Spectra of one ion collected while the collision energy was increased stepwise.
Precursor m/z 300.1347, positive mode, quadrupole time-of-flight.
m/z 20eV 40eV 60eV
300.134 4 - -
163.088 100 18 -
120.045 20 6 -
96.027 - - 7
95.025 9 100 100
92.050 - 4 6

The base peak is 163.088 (C9H11N2O+) when the collision energy is low and 95.025 (C4H3N2O+) when it is high.
Adduct	[M+H]+
Formula	C16H17N3O3
Name	3-(1-cyclopentyl-1H-pyrazole-3-amido)benzoic acid
Smiles	O=C(O)c1cccc(NC(=O)c2ccn(C3CCCC3)n2)c1
